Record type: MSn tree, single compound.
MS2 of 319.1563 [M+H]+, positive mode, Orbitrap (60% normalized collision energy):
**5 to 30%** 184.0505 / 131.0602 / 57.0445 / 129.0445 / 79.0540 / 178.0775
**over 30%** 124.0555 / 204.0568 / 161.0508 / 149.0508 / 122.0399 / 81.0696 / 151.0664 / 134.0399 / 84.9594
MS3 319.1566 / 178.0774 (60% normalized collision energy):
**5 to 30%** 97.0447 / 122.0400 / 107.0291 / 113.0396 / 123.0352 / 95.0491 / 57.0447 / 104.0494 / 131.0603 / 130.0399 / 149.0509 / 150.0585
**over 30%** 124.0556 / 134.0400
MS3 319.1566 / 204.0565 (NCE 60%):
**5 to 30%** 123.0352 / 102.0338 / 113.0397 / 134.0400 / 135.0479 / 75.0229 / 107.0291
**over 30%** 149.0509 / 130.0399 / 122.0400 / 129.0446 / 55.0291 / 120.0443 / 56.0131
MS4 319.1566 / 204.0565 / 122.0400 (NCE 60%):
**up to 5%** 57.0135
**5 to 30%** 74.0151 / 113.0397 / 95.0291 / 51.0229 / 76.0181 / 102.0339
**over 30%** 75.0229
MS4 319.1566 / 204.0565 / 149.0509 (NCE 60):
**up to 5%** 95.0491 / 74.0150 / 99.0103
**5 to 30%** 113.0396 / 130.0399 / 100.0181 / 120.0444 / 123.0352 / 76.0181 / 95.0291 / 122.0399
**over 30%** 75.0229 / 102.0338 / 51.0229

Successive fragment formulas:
C16H20FN4O2+, minus C7H11NO2 gives C9H9FN3+
C16H20FN4O2+, minus C6H13NO gives C10H7FN3O+, minus C2HNO gives C8H6FN2+
{"formula": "C16H19FN4O2", "name": "3-[1-(2-fluorophenyl)-1H-pyrazol-4-yl]-1-[(1r,4r)-4-hydroxycyclohexyl]urea", "smiles": "c1(F)ccccc1-n1cc(NC(=O)NC2CCC(O)CC2)cn1"}
